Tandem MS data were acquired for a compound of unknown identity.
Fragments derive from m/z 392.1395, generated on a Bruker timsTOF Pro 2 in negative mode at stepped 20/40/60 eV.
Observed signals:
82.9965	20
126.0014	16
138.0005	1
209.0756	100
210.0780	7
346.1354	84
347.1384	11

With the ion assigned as [M+HCOO]-, the free molecule has mass 392.1395 - 44.9982 = 347.1413.
Mass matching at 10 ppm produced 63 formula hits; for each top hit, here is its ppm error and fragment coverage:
C16H21N5O2S -0.9 ppm, 100%
C10H20F3N5O5 -1.0 ppm, 100%
C14H15F2N9 -1.6 ppm, 100%
C11H22ClN9S +1.6 ppm, 100%
C13H19F2N5O4 +2.3 ppm, 100%
Fragments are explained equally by C16H21N5O2S and C14H15F2N9; identified formula C16H21N5O2S (-0.9 ppm, RDBE 9).
Key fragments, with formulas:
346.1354 C16H20N5O2S-, loss of formic acid from the adduct (CH2O2)
209.0756 C10H13N2OS-, loss of C7H9N3O3
126.0014 C5H4NOS-, loss of C12H18N4O3
82.9965 C4H3S-, loss of C13H19N5O4
Fragment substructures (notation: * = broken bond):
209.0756 *N1CCCN(C(=O)c2ccsc2)CC1
126.0014 *N(*)C(=O)c1ccsc1
82.9965 *c1ccsc1
Our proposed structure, O=C(NCCn1ccnc1)N1CCCN(C(=O)c2ccsc2)CC1, matches the formula C16H21N5O2S.
